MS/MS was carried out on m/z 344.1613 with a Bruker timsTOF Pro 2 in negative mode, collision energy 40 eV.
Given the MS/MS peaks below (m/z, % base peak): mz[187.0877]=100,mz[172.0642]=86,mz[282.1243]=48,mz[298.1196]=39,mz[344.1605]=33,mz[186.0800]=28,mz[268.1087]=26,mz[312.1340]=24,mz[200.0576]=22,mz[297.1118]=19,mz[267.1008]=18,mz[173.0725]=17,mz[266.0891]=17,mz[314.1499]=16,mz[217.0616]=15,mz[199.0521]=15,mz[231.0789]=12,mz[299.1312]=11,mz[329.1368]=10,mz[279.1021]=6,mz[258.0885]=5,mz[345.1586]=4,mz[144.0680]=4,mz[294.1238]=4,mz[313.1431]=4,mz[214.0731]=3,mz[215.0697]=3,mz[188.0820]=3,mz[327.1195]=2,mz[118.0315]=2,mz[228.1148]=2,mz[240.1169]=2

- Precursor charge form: [M-H]-
- What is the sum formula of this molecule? C18H23N3O4
- Peak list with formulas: 298.1196 C16H16N3O3-, 282.1243 C16H16N3O2-, 187.0877 C11H11N2O-, 186.0800 C11H10N2O-, 172.0642 C10H8N2O-
- Candidate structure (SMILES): c1c(OC)cccc1-c1nc(C(=O)N2CC(OC)CC2CO)c(C)[nH]1
